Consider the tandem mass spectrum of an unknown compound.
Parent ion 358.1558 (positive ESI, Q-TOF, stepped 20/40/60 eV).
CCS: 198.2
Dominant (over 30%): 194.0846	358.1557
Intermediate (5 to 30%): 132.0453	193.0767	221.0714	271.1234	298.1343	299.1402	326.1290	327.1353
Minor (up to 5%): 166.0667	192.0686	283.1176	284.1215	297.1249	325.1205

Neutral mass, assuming [M+H]+: 358.1558 - 1.0073 = 357.1485 Da.
10 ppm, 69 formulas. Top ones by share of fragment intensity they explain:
C15H24F4NO2P +1.2 ppm, 96%
C13H21FN7O2P +1.9 ppm, 98%
C22H19N3O2 +2.2 ppm, 98%
C12H17F2N9O2 +3.3 ppm, 100%
Tied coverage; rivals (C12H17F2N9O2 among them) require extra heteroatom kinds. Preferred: C22H19N3O2, +2.2 ppm, RDBE 15.
What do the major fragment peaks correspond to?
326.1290 C21H16N3O+, loss of methanol (CH4O)
298.1343 C20H16N3+, loss of C2H4O2
194.0846 C13H10N2+, loss of C9H10NO2
193.0767 C13H9N2+, loss of C9H11NO2
132.0453 C8H6NO+, loss of C14H14N2O
Final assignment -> 4-(1H-1,3-benzodiazol-1-yl)-N-[3-(methoxymethyl)phenyl]benzamide, C22H19N3O2, COCc1cccc(NC(=O)c2ccc(-n3cnc4ccccc43)cc2)c1
